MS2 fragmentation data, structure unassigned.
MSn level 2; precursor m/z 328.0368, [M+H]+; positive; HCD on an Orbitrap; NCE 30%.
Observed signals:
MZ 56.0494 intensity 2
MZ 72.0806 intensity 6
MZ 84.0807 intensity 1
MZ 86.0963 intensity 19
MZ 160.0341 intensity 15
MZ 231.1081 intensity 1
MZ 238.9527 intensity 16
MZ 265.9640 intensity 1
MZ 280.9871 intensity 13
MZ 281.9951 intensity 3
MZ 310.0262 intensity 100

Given [M+H]+, one obtains M = 328.0368 - 1.0073 = 327.0295 Da.
Allowing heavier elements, C14H18BrNOS fits at +0.8 ppm (RDBE 6).
Going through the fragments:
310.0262 C14H17BrNS+, loss of water (H2O)
280.9871 C12H12BrNS+, loss of C2H7O
238.9527 C10H8BrS+, loss of C4H11NO
160.0341 C10H8S+, loss of C4H11BrNO
86.0963 C5H12N+, loss of C9H7BrOS
Output: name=1-(5-bromo-1-benzothien-2-yl)-2-(diethylamino)ethanol; formula=C14H18BrNOS; smiles=CCN(CC)CC(O)c1cc2cc(Br)ccc2s1
